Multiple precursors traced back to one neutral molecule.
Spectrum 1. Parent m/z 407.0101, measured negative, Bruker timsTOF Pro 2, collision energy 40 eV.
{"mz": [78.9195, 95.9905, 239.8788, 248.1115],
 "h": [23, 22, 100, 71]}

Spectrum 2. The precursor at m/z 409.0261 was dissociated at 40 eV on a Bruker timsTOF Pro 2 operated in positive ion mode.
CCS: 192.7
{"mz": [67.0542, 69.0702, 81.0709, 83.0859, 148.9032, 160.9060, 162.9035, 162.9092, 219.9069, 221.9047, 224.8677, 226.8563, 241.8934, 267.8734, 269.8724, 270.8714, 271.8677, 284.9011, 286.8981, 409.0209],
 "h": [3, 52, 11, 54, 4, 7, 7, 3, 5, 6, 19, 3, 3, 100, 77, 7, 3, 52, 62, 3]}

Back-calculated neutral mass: 408.0174 from 407.0101 as [M-H]-; 408.0188 from 409.0261 as [M+H]+.
FORMULA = C14H21BrN2O3S2
FRAGMENTS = from the [M-H]- precursor, 248.1115 C14H18NOS-; 239.8788 C4H3BrNO2S2-; 78.9195 Br-
SMILES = NS(=O)(=O)c1cc(C(=O)NCC2CCCCCCC2)sc1Br
